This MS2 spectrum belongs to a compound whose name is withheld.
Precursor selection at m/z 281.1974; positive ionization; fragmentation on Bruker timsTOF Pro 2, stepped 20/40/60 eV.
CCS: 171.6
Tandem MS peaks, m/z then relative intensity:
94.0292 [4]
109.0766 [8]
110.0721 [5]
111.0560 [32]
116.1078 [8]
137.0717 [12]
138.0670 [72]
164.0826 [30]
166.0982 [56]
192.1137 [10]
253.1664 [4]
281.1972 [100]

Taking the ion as [M+H]+, the neutral mass is 281.1974 - 1.0073 = 280.1901 Da.
For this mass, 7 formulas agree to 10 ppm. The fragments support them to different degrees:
C14H24N4O2 +0.7 ppm, 100%
C9H25ClN8 +3.8 ppm, 74%
C12H23F3N4 +9.4 ppm, 4%
The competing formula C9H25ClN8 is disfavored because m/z 111.0560, explained by C14H24N4O2 as C5H7N2O+, is not a subformula ion of it.
Looks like C14H24N4O2 is the answer: fragments fit, +0.7 ppm, RDBE 5.
Taking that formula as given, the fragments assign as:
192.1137 C10H14N3O+, loss of C4H11NO
166.0982 C8H12N3O+, loss of C6H13NO
164.0826 C8H10N3O+, loss of C6H15NO
138.0670 C6H8N3O+, loss of C8H17NO
137.0717 C7H9N2O+, loss of C7H16N2O
116.1078 C6H14NO+, loss of C8H11N3O
111.0560 C5H7N2O+, loss of C9H18N2O
110.0721 C5H8N3+, loss of C9H17NO2
109.0766 C6H9N2+, loss of C8H16N2O2
The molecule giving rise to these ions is CCOc1cc(N2CCN(C(CC)CO)CC2)ncn1 (C14H24N4O2).
